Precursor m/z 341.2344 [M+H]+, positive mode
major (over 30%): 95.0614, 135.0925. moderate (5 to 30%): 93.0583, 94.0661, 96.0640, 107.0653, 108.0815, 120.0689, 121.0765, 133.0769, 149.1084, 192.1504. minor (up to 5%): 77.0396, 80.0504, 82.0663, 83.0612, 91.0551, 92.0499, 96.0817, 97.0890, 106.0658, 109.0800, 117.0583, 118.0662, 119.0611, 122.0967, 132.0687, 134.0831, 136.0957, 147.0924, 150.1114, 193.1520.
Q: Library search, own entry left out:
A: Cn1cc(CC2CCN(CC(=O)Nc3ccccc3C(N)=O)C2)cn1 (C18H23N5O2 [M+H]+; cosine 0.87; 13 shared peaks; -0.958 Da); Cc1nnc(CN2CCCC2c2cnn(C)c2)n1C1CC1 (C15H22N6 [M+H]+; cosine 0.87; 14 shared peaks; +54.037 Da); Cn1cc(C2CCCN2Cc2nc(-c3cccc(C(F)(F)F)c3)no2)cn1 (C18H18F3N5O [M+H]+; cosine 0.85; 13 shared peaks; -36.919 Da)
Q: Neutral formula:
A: C20H28N4O
Q: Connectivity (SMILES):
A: Cc1ccc(C)c(NC(=O)C(C)N2CCC(Cc3cnn(C)c3)C2)c1
Q: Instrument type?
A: Bruker timsTOF Pro 2
Q: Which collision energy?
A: 60 eV
Q: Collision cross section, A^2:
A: 183.4
